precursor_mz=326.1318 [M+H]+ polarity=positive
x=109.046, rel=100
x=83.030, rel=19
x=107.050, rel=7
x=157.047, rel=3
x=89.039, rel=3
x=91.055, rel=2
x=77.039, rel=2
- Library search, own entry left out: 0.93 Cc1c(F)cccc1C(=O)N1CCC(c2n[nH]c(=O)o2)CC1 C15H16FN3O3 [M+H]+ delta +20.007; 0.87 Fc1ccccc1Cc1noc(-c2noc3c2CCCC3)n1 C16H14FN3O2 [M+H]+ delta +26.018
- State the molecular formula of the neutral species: C15H17F2N3O3
- What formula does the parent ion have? C15H18F2N3O3+
- Substance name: 2-({[2-(difluoromethoxy)phenyl]methyl}(methyl)amino)-N-(5-methyl-1,2-oxazol-3-yl)acetamide
- Structure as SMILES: Cc1cc(NC(=O)CN(C)Cc2ccccc2OC(F)F)no1
- MS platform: Bruker timsTOF Pro 2
- CE: 60 eV
- Collision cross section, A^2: 170.4
